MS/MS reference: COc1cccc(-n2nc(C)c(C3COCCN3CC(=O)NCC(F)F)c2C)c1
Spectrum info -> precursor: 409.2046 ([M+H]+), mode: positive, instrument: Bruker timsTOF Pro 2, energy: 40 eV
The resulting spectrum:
(72.0447 23%) <C3H6NO+>
(98.0604 39%) <C5H8NO+>
(148.0763 11%) <C9H10NO+>
(165.0841 18%) <C6H11F2N2O+>
(203.1183 12%) <C12H15N2O+>
(207.0948 24%) <C8H13F2N2O2+>
(211.0875 10%)
(215.1185 32%)
(229.1343 56%)
(245.1292 100%)
(256.1450 13%)
(287.1633 12%)
CCS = 199.4
